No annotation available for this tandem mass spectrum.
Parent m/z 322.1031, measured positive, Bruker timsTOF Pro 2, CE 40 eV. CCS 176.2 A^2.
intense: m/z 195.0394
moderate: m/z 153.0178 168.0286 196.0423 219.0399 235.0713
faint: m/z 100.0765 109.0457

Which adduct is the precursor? [M+H]+. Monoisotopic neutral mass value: 321.0947. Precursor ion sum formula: C15H17FN3O2S+. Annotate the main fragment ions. 235.0713 C12H12FN2S+, 219.0399 C11H8FN2S+, 195.0394 C9H8FN2S+, 109.0457 C7H6F+, 100.0765 C5H10NO+. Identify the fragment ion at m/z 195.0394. C9H8FN2S+. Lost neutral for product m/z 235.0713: C3H5NO2. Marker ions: 109.0457 = fluorobenzyl. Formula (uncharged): C15H16FN3O2S. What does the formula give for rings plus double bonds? 9. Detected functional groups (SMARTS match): amide; benzene ring; thiazole; aryl fluoride. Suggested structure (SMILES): CC(=O)NC(C)(C)C(=O)Nc1nc(-c2ccc(F)cc2)cs1. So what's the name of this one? 2-acetamido-N-[4-(4-fluorophenyl)-1,3-thiazol-2-yl]-2-methylpropanamide.
